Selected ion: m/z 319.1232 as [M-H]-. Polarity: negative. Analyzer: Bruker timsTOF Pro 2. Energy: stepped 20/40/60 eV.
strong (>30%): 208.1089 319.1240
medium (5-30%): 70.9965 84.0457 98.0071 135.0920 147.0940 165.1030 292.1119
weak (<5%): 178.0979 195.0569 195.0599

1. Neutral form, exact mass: 320.1307
2. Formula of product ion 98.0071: C4H4NS-
3. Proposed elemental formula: C15H20N4O2S
4. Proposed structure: CCn1cc(C2OCCC2C(=O)NCc2scnc2C)cn1
